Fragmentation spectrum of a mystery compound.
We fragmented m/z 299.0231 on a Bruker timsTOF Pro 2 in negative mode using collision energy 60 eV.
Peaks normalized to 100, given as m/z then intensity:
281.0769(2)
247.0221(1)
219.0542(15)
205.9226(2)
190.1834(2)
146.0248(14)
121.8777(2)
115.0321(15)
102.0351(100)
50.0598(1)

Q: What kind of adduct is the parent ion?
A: [M-H]-
Q: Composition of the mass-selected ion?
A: C15H8ClN2O3-
Q: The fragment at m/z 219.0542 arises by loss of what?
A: CHClO2
Q: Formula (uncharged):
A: C15H9ClN2O3
Q: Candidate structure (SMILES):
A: O=C(O)c1ccccc1-c1nnc(-c2ccccc2Cl)o1
Q: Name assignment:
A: 2-[5-(2-chlorophenyl)-1,3,4-oxadiazol-2-yl]benzoic acid
